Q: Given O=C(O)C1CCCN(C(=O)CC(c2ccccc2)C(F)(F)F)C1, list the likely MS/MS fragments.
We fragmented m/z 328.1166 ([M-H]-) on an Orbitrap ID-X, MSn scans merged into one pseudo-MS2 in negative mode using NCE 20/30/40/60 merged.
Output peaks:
[
'128.072' '100' = C6H10NO2-
'224.108' '41' = C15H14NO-
'155.037' '19'
'308.110' '7' = C16H16F2NO3-
'175.044' '7' = C10H6FNO-
'157.053' '5' = C10H7NO-
'196.077' '5'
'222.092' '4' = C15H12NO-
'170.061' '3' = C11H8NO-
'328.117' '2' = C16H17F3NO3-
'41.998' '2' = CNO-
]
